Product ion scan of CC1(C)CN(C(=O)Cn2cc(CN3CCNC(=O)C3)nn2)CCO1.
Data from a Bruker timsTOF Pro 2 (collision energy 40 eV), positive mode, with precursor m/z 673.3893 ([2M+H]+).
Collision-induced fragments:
109.074 2%
113.071 2% C5H9N2O+
116.109 2% C6H14NO+
128.107 12% C7H14NO+
137.070 12%
156.102 25% C8H14NO2+
166.099 3%
173.128 4%
209.130 56%
337.198 100% C15H25N6O3+
Collision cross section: 252.0
